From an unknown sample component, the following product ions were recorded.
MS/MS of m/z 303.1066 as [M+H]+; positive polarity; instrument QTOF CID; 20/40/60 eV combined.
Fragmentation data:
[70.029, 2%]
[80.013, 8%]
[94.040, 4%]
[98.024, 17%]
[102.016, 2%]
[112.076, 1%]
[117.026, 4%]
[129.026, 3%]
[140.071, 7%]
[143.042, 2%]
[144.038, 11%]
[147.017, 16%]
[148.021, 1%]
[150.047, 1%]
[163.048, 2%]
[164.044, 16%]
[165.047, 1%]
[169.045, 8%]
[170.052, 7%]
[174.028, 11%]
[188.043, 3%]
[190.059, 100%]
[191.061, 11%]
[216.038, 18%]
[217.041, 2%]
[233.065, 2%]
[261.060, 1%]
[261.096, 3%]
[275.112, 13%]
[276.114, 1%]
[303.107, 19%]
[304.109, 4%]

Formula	C12H13F3N4O2
Groups	imide, pyrimidine, trifluoromethyl
Smiles	CC(C)N1C(=O)CC(Nc2nccc(C(F)(F)F)n2)C1=O
